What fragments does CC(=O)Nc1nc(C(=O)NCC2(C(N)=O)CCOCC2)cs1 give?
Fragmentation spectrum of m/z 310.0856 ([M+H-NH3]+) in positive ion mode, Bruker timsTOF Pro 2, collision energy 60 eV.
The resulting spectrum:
  71.9908|0.06
  97.0647|0.02 [C6H9O+]
  99.0022|0.24 [C3H3N2S+]
  126.9968|1.00 [C4H3N2OS+]
  128.9929|0.03
  169.0072|0.11 [C6H5N2O2S+]
CCS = 169.4
